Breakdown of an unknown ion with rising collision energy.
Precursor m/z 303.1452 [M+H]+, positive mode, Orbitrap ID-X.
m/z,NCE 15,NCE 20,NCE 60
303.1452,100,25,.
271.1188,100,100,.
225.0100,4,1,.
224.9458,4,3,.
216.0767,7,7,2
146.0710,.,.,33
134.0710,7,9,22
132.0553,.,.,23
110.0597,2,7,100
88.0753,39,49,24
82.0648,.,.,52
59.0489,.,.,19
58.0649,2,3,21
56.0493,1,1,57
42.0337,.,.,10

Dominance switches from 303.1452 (C15H19N4O3+) to 110.0597 (C6H8NO+) across the collision energy range.
Interpreted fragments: 271.1188 C14H15N4O2+, 146.0710 C8H8N3+, 134.0710 C7H8N3+, 132.0553 C7H6N3+, 110.0597 C6H8NO+, 88.0753 C4H10NO+, 82.0648 C5H8N+, 59.0489 C3H7O+. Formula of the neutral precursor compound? C15H18N4O3. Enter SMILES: COCCN1CC(C(=O)Nc2ccc3[nH]ncc3c2)CC1=O.
